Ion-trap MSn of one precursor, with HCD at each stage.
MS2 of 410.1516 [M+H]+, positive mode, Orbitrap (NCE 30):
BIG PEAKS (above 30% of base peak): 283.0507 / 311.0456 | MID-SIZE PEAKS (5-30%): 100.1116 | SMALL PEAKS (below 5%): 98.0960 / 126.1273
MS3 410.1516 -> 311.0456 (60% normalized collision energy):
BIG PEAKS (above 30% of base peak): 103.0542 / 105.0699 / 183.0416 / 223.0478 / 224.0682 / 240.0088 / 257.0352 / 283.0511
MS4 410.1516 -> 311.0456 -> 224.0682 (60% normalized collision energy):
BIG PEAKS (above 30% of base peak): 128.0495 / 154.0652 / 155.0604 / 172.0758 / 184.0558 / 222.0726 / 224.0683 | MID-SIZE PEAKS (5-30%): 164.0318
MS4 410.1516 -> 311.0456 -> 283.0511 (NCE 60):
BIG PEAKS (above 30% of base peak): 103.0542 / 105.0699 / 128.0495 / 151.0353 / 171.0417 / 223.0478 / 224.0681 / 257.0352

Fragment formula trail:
C20H23F3N3OS+ -(C6H13N)-> C14H10F3N2OS+ -(CO)-> C13H10F3N2S+
1. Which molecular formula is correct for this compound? C20H22F3N3OS
2. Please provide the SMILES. CC1CCCN(C(=O)C(C)Sc2nc(-c3ccccc3)cc(C(F)(F)F)n2)C1
